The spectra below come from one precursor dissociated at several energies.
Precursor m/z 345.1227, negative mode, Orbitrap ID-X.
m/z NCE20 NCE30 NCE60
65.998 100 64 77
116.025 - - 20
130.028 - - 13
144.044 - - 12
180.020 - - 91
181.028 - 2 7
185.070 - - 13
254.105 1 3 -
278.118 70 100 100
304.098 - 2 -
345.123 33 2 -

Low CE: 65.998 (C3NO-) most intense. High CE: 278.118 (C13H17ClN5-) most intense.
{"adduct": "[M-H]-", "fragments": "278.118 C13H17ClN5-; 185.070 C9H7N5-; 144.044 C7H4N4-; 130.028 C6H2N4-; 116.025 C6H2N3-; 65.998 C3NO-", "formula": "C16H19ClN6O", "smiles": "CC1CCN(C(=O)CC#N)CC1N(C)c1nc(Cl)nc2[nH]ccc12"}
